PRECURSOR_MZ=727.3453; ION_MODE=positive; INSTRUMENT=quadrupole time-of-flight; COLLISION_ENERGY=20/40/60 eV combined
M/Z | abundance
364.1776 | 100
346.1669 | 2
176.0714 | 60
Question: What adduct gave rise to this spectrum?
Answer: [2M+H]+
Question: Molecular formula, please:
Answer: C20H21N5O2
Question: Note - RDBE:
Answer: 13
Question: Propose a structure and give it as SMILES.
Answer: n1c(CC)n[nH]c1-c1ccccc1NC(=O)c1ccc(CNC(C)=O)cc1
Question: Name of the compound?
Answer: 4-(acetamidomethyl)-N-[2-(3-ethyl-1H-1,2,4-triazol-5-yl)phenyl]benzamide
